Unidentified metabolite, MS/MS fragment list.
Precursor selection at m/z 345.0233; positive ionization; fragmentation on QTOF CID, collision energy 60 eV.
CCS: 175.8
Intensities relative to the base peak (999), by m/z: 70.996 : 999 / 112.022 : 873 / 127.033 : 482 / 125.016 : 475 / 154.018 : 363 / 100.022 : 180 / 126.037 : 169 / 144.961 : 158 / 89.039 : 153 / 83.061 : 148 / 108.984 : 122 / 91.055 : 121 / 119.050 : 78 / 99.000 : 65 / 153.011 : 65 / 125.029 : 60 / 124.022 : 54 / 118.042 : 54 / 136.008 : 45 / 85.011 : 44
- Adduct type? [M+H]+
- Anyone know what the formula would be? C14H14Cl2N2O2S
- Please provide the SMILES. Cc1nc(CNC(=O)C(C)Oc2cccc(Cl)c2Cl)cs1
